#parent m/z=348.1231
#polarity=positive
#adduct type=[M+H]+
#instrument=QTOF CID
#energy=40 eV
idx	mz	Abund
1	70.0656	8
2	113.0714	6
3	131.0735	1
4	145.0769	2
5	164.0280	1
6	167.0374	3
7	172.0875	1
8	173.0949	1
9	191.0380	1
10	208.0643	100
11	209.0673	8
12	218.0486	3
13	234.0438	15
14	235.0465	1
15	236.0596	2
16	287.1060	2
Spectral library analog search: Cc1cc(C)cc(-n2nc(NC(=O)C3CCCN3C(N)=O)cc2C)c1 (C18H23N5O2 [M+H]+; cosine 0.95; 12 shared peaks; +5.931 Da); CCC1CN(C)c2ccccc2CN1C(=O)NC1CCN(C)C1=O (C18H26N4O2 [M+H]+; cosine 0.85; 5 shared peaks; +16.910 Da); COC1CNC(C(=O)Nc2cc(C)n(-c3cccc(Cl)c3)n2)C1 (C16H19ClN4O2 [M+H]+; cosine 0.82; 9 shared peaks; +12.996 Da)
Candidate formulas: C14H17N7O2S (-1.8 ppm), C16H18ClN5O2 (+2.7 ppm), C21H18ClN3 (-8.9 ppm); 78 CHNOPSFCl formulas within 10 ppm
Which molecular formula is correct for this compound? C16H18ClN5O2
Annotate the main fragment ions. 234.0438 C11H9ClN3O+; 208.0643 C10H11ClN3+; 70.0656 C4H8N+
What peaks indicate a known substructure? 70.0656 = pyrrolinium (proline/pyrrolidine immonium)
Which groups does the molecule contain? amide, urea, benzene ring, pyrrolidine, pyrazole, aryl chloride
Give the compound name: (2S)-N2-[1-(2-chlorophenyl)-5-methyl-1H-pyrazol-3-yl]pyrrolidine-1,2-dicarboxamide
Molecular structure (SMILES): Cc1cc(NC(=O)C2CCCN2C(N)=O)nn1-c1ccccc1Cl
